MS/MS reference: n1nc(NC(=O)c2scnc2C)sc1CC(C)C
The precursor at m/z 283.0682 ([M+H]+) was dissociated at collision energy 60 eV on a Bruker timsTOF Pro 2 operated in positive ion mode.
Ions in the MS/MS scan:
69.0093 | 412
70.9957 | 327
73.0116 | 365
84.0819 | 103
98.0064 | 366
100.0222 | 999
100.9811 | 102
115.0212 | 66
126.0014 | 399
141.0488 | 66
142.0086 | 52
184.0548 | 101
